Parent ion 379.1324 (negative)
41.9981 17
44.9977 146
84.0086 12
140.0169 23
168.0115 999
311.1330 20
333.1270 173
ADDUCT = [M+HCOO]-
NEUTRAL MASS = 334.1351
FORMULA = C17H22N2O3S
RDBE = 8
SMILES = CCCCOc1ccc(NC(=O)NCC(O)c2cccs2)cc1
INSTRUMENT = Orbitrap ID-X
COLLISION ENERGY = NCE 20%
